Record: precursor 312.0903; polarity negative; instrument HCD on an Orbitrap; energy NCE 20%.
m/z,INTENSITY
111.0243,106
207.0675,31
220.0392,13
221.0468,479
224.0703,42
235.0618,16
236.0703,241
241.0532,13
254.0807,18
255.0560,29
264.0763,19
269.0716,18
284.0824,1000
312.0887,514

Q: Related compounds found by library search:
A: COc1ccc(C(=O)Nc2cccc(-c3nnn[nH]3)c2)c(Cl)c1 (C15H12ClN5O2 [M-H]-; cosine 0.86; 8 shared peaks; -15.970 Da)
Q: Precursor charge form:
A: [M-H]-
Q: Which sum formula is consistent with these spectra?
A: C15H12FN5O2
Q: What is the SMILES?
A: COc1ccc(C(=O)Nc2cccc(-c3nn[nH]n3)c2)c(F)c1
